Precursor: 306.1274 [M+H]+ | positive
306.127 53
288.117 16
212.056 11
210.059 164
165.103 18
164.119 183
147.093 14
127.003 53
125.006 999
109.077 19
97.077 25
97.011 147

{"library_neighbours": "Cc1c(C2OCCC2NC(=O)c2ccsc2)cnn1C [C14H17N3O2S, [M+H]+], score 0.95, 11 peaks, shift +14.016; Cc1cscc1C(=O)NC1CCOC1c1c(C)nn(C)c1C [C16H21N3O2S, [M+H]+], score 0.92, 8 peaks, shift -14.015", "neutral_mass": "305.1198", "formula": "C15H19N3O2S", "rdbe": "8", "smiles": "Cc1cscc1C(=O)NC1CCOC1c1cnn(C)c1C", "name": "N-[(2R,3S)-2-(1,5-dimethyl-1H-pyrazol-4-yl)oxolan-3-yl]-4-methylthiophene-3-carboxamide", "instrument": "Bruker timsTOF Pro 2", "collision_energy": "20/40/60 eV combined", "ccs": "174.9"}
